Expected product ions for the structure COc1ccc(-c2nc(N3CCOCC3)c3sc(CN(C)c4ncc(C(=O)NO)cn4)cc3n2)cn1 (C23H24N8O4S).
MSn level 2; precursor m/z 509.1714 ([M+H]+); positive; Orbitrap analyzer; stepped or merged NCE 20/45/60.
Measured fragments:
163.0613|0.329 [C7H7N4O+] 256.0544|0.059 [C13H10N3OS+] 257.0615|0.104 270.0698|0.062 [C14H12N3OS+] 271.0762|0.071 [C12H11N6S+] 283.0663|0.156 284.0735|0.292 297.0807|0.102 [C15H13N4OS+] 298.0892|0.091 301.0876|0.064 329.1071|0.138 [C16H17N4O2S+] 341.1075|0.126 [C17H17N4O2S+] 342.1148|1.000 392.1298|0.092 [C19H18N7OS+] 491.1608|0.179 [C23H23N8O3S+] 509.1718|0.481 [C23H25N8O4S+]
